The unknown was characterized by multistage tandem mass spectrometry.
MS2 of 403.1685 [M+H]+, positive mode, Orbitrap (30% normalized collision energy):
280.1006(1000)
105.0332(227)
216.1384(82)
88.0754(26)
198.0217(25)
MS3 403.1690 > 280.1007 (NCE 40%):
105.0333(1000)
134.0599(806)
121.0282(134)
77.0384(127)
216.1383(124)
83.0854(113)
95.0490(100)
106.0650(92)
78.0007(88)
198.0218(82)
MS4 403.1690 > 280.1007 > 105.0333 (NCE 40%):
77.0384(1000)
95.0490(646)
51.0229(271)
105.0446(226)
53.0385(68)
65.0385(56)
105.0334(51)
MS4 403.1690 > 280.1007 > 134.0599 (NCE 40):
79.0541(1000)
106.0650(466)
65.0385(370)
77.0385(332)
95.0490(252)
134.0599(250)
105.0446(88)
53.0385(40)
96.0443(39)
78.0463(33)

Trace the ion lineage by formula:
C21H27N2O4S+ -(C7H9NO)-> C14H18NO3S+ -(C7H13NO2S)-> C7H5O+
C21H27N2O4S+ -(C7H9NO)-> C14H18NO3S+ -(C6H10O2S)-> C8H8NO+
- What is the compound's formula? C21H26N2O4S
- What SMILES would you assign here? COc1ccccc1NC(=O)c1ccc(S(=O)(=O)N(C)C2CCCCC2)cc1
